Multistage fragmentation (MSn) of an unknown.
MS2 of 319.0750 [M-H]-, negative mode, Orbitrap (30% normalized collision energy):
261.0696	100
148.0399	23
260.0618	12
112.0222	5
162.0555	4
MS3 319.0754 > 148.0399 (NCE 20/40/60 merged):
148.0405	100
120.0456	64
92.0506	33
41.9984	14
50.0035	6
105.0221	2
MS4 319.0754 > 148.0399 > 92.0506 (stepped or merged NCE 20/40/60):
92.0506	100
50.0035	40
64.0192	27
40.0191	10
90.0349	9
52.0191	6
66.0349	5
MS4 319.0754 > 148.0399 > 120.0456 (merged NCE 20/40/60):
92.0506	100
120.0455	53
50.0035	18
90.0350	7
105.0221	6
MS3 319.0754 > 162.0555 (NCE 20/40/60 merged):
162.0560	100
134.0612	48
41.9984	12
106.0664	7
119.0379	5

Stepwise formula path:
C15H15N2O4S- -(C7H9NO2S)-> C8H6NO2- -(C2O2)-> C6H6N-
C15H15N2O4S- -(C7H9NO2S)-> C8H6NO2- -(CO)-> C7H6NO-
C15H15N2O4S- -(C6H7NO2S)-> C9H8NO2-
Q: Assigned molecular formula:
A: C15H16N2O4S
Q: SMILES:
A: Cc1nc(C)c(C(=O)Nc2ccc(OCC(=O)O)cc2C)s1
